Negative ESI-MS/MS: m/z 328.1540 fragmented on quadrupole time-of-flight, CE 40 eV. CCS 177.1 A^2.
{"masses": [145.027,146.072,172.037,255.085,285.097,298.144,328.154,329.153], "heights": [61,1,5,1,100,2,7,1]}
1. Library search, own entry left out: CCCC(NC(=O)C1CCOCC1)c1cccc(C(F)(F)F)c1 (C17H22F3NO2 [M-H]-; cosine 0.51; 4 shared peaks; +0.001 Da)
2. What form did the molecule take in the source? [M-H]-
3. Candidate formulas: C17H22F3NO2 (+3.1 ppm), C9H24FN7O3S (-9.9 ppm), C17H28ClNOS (+9.9 ppm); 37 CHNOPSFCl formulas within 10 ppm
4. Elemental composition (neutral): C17H22F3NO2
5. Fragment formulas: 172.037 C8H5F3N-; 145.027 C7H4F3-
6. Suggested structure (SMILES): CC(C)C(NC(=O)C1CCOCC1)c1cccc(C(F)(F)F)c1
